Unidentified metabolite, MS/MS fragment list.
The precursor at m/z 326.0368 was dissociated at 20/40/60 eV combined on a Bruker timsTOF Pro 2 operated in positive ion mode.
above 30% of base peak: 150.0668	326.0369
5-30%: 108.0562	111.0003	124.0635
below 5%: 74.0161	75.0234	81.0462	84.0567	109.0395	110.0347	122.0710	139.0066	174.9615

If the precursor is [M+H]+, then M = 326.0368 - 1.0073 = 325.0295 Da.
Entry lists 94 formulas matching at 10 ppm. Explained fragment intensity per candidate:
C8H9F2N5O5S +0.9 ppm, 100%
C13H12ClN3O3S +2.3 ppm, 100%
C11H11N5O3S2 -2.5 ppm, 100%
The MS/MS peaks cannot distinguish C13H12ClN3O3S from C11H11N5O3S2. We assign C13H12ClN3O3S (+2.3 ppm error, RDBE 9).
Observed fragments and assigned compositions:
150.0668 C7H8N3O+, loss of C6H5ClO2S
111.0003 C6H4Cl+, loss of C7H9N3O3S
108.0562 C5H6N3+, loss of C8H7ClO3S
Structural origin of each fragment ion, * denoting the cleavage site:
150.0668 *N1CCn2c1nc(C)cc2=O
111.0003 *c1ccc(Cl)cc1
This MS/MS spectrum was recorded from N1(S(=O)(=O)c2ccc(Cl)cc2)CCn2c1nc(C)cc2=O, which has the formula C13H12ClN3O3S.
